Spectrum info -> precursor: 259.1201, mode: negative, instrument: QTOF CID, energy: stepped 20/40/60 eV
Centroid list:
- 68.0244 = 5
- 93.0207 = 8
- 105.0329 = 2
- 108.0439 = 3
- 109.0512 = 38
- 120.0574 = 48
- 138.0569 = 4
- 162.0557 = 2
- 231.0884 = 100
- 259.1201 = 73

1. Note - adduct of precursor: [M-H]-
2. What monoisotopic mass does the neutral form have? 260.1273
3. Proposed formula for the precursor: C13H15N4O2-
4. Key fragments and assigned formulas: 231.0884 C11H11N4O2-, 138.0569 C7H8NO2-, 120.0574 C6H6N3-, 109.0512 C4H5N4-, 93.0207 C3HN4-, 68.0244 C2H2N3-
5. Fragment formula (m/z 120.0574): C6H6N3-
6. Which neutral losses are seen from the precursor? C2H4 (ethylene) to 231.0884
7. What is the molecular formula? C13H16N4O2
8. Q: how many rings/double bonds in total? 8
9. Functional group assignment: amide; furan
10. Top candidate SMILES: CCc1occc1C(=O)NC1(c2nnc[nH]2)CCC1
